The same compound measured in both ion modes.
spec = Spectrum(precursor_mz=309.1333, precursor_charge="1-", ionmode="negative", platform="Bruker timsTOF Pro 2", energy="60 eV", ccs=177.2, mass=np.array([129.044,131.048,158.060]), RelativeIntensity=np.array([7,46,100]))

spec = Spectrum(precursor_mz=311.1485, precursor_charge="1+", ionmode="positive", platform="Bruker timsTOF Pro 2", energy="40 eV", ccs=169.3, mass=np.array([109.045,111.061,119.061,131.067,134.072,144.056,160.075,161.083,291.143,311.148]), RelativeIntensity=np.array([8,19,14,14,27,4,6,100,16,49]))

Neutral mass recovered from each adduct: 310.1406 from 309.1333 as [M-H]-; 310.1412 from 311.1485 as [M+H]+.
Question: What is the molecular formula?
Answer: C15H17F3N4
Question: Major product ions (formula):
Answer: from the [M+H]+ precursor, 291.143 C15H17F2N4+, 161.083 C8H9N4+, 131.067 C7H9F2+, 111.061 C7H8F+, 109.045 C7H6F+
Question: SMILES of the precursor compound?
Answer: FC(F)(F)C1CCCC(Nc2cccc(-c3nnc[nH]3)c2)C1
